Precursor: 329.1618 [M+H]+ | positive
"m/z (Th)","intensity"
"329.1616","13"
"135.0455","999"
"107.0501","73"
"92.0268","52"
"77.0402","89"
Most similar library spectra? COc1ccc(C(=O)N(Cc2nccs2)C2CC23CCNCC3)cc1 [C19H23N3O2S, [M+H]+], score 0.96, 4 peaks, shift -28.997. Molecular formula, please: C17H20N4O3. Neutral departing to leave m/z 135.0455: C9H14N4O. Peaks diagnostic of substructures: 135.0455 = methylenedioxybenzyl or methoxybenzoyl, 77.0402 = phenyl. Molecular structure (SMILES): CCc1ncncc1C(=O)NCCNC(=O)c1ccc(OC)cc1. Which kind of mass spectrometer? Bruker timsTOF Pro 2. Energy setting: 20/40/60 eV combined. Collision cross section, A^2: 184.7.
